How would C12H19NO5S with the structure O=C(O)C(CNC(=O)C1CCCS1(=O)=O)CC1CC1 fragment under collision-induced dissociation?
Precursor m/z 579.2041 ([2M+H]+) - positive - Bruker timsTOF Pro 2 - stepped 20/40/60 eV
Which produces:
- +++ (above 30% of base peak): 164.038, 272.096, 290.105
- ++ (5-30%): 79.059, 109.064
CCS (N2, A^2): 223.6
